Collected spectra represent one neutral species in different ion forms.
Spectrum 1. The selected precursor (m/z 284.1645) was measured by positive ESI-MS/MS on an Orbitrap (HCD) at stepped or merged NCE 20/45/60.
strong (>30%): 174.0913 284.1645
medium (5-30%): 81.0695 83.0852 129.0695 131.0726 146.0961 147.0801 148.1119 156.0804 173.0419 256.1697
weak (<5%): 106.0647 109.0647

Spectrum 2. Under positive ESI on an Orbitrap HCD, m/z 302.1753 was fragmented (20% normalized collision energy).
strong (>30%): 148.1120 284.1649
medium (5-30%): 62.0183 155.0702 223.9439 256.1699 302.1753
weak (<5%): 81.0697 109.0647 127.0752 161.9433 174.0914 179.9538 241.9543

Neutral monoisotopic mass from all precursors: 301.1678 from 284.1645 as [M+H-H2O]+, 301.1680 from 302.1753 as [M+H]+.
formula: C18H23NO3
fragments: from the [M+H]+ precursor, 284.1649 C18H22NO2+, 256.1699 C17H22NO+, 174.0914 C11H12NO+, 155.0702 C8H11O3+, 148.1120 C10H14N+
name: 2-(5,6,7,8-tetrahydronaphthalen-1-ylcarbamoyl)cyclohexanecarboxylic acid
smiles: O=C(O)C1CCCCC1C(=O)Nc1cccc2c1CCCC2
